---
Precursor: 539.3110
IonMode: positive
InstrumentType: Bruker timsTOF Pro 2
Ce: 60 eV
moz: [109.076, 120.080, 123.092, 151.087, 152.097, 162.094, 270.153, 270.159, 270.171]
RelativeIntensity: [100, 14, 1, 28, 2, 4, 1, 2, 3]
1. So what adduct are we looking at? [2M+H]+
2. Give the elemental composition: C16H19N3O
3. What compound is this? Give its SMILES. Cc1n[nH]c(C)c1CCC(=O)N1CCc2ccccc21
